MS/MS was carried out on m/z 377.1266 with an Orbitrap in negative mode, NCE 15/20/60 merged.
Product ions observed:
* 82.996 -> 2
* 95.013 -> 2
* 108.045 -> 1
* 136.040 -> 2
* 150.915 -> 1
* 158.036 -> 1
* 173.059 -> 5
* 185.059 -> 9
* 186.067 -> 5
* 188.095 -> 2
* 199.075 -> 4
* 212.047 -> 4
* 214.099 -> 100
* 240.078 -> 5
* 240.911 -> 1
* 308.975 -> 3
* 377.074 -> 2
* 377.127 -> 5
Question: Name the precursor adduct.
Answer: [M-H]-
Question: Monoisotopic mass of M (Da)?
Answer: 378.1328
Question: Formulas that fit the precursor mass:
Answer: C12H20ClFN8O3 (+2.1 ppm), C20H18N4O4 (+2.8 ppm), C16H23FO9 (+3.3 ppm), C13H26F3N2O3PS (-4.0 ppm), C17H22ClF3N2O2 (+4.5 ppm); 59 CHNOPSFCl formulas within 5 ppm
Question: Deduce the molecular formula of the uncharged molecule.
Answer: C20H18N4O4
Question: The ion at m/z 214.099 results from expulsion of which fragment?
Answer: C8H5NO3
Question: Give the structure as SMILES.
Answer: O=C(Nc1ccc2c(c1)OCO2)Nc1ccc2nc3n(c(=O)c2c1)CCCC3
Question: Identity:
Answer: 3-(2H-1,3-BENZODIOXOL-5-YL)-1-{11-OXO-6H,7H,8H,9H,11H-PYRIDO[2,1-B]QUINAZOLIN-2-YL}UREA
